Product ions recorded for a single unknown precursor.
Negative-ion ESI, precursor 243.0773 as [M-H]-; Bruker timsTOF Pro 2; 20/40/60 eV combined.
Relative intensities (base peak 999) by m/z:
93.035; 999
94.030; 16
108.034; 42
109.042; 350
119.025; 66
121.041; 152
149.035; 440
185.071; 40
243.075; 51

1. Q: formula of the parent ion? C13H11N2O3-
2. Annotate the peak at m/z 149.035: C7H5N2O2-
3. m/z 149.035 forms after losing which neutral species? C6H6O
4. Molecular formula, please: C13H12N2O3
5. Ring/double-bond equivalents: 9
6. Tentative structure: O=C(COc1ccccc1)Nc1cccnc1O
